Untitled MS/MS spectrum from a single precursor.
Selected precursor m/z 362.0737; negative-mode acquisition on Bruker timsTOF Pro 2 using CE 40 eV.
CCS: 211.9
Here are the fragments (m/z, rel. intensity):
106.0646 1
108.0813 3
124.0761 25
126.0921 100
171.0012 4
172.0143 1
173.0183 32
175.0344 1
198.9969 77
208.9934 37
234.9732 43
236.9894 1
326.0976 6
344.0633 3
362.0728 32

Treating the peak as [M-H]- leaves a neutral of 362.0737 + 1.0073 = 363.0810 Da.
Of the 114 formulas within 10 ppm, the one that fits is C17H18ClN3O2S (+0.4 ppm, RDBE 10).
Fragment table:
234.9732 C10H4ClN2OS-, loss of C7H13NO
208.9934 C9H6ClN2S-, loss of C8H11NO2
198.9969 C10H3N2OS-, loss of C7H14ClNO
173.0183 C9H5N2S-, loss of C8H12ClNO2
126.0921 C7H12NO-, loss of C10H5ClN2OS
Substructure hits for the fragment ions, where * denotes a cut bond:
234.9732 *C(=O)Nc1ccc(-c2ccc(Cl)s2)nc1
208.9934 *Nc1ccc(-c2ccc(Cl)s2)nc1
198.9969 *C(=O)Nc1ccc(-c2ccc(*)s2)nc1
173.0183 *Nc1ccc(-c2ccc(*)s2)nc1
Assigned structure O=C(Nc1ccc(-c2ccc(Cl)s2)nc1)N1CCC2CCC(O)C21; molecular formula C17H18ClN3O2S.
